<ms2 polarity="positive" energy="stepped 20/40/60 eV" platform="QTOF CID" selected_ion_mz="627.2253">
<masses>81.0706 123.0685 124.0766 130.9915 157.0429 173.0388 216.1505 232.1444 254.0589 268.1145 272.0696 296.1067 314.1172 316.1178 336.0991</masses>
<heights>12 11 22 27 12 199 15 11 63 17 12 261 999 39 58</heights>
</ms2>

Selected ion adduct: [2M+H]+. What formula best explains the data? C13H19N3O4S. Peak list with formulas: 254.0589 C10H12N3O3S+. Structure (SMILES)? CC(C)n1cc(S(=O)(=O)N2C3CCC2C(C(=O)O)C3)cn1.
